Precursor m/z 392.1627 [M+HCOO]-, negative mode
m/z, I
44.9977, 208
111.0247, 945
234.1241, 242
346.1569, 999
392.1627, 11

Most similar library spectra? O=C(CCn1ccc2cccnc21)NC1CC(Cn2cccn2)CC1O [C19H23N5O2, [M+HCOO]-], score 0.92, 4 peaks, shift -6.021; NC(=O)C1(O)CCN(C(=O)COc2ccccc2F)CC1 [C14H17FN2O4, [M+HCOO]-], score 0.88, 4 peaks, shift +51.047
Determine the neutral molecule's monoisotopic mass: 347.1645
What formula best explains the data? C18H22FN3O3
Annotated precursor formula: C19H23FN3O5-
Identify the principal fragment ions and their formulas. 346.1569 C18H21FN3O3-, 234.1241 C12H16N3O2-, 111.0247 C6H4FO-
What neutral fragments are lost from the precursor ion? CH2O2 (formic acid from the adduct) to 346.1569
Inferred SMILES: O=C(CCOc1ccccc1F)NC1CC(Cn2ccnc2)CC1O
Instrument: Orbitrap ID-X
Which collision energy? 15% (normalized)
